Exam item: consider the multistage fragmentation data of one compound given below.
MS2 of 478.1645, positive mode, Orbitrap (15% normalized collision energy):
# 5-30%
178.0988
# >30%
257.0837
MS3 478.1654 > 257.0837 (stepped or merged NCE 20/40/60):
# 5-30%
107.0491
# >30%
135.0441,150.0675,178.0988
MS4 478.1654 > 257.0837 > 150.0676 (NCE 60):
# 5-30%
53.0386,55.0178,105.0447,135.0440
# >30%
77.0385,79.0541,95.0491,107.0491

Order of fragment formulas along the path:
C22H28N3O7S+ -(C10H11N3O3)-> C12H17O4S+ -(C3H7O2S)-> C9H10O2+
{"adduct": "[M+NH4]+", "formula": "C22H24N2O7S", "smiles": "CCOc1cc(C(CS(C)(=O)=O)N2C(=O)c3cccc(NC(C)=O)c3C2=O)ccc1OC", "name": "Apremilast"}
